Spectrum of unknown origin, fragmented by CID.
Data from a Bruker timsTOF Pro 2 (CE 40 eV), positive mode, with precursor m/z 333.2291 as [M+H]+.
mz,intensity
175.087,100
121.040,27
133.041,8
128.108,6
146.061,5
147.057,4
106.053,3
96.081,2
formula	C18H28N4O2
smiles	COC1CC(CN(C)C(=O)c2ccc(NCC3CC3)nc2)N(C)C1
